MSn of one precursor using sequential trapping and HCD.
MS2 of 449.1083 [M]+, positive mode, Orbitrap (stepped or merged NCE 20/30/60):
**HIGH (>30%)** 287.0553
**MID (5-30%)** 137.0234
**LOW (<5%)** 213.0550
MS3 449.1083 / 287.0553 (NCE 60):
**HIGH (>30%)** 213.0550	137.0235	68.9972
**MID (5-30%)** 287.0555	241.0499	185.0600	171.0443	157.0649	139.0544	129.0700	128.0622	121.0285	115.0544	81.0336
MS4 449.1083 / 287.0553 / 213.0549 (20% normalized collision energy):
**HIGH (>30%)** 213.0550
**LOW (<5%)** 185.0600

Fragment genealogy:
C21H21O11+, minus C6H10O5 gives C15H11O6+
1. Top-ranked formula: C21H21O11+
2. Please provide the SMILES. OCC1OC(Oc2cc3c(O)cc(O)cc3[o+]c2-c2ccc(O)c(O)c2)C(O)C(O)C1O
